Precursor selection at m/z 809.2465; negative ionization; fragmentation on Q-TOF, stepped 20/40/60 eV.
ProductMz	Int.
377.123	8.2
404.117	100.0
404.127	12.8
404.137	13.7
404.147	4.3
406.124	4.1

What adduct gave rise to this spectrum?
[2M-H]-
Exact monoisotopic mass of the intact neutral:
405.1259
Neutral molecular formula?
C21H19N5O2S
